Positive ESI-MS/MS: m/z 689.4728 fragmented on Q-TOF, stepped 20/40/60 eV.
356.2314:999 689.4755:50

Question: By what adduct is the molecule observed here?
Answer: [2M+Na]+
Question: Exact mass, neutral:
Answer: 333.2416
Question: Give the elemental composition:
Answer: C19H31N3O2
